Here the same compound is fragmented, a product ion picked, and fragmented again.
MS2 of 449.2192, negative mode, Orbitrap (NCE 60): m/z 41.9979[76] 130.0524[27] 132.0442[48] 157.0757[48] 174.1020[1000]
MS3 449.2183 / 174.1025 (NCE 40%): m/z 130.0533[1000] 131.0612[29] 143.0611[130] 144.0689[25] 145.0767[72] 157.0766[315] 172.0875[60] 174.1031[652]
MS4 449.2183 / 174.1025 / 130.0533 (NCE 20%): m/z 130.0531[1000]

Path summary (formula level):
C25H29N4O4-, minus C15H17NO4 gives C10H12N3-, minus C2H6N gives C8H6N2-
Q: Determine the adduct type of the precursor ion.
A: [M+HCOO]-
Q: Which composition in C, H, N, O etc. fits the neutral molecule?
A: C24H28N4O2
Q: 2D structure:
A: CC(C)CC(C(=O)NCCCc1nc2ccccc2[nH]1)N1Cc2ccccc2C1=O
